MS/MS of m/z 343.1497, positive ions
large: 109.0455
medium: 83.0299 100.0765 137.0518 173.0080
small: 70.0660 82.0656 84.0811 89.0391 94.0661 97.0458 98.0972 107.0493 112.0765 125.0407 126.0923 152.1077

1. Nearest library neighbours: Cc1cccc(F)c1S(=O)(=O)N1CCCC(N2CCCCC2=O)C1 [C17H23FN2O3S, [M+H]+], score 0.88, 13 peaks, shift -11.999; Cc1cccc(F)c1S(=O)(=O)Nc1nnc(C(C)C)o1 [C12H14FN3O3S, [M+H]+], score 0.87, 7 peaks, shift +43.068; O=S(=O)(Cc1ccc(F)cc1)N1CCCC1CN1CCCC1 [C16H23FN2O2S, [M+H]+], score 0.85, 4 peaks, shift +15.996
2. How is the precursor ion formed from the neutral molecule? [M+H]+
3. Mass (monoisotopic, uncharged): 342.1413
4. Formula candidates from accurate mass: C16H23FN2O3S (+3.2 ppm), C14H27ClO7 (-6.2 ppm), C14H23ClN6S (+9.0 ppm); 62 CHNOPSFCl formulas within 10 ppm
5. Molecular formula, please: C16H23FN2O3S
6. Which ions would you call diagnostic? 109.0455 = fluorobenzyl, 100.0765 = methylene-morpholinium
7. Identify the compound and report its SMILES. Cc1ccc(F)c(S(=O)(=O)N2CCCC2CN2CCOCC2)c1
8. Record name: 4-{[1-(2-fluoro-5-methylbenzenesulfonyl)pyrrolidin-2-yl]methyl}morpholine
9. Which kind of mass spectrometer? Bruker timsTOF Pro 2
10. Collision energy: 60 eV
11. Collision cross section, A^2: 173.3
